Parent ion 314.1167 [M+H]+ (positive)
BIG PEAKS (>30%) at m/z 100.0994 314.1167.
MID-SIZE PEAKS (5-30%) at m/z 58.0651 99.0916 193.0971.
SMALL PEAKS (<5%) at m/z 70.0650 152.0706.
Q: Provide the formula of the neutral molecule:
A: C13H19N3O4S
Q: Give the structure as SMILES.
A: c1(S(=O)(=O)N2CCN(C)CC2)ccc(C(=O)OC)c(C)n1
Q: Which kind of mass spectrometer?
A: Orbitrap ID-X
Q: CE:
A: NCE 20%
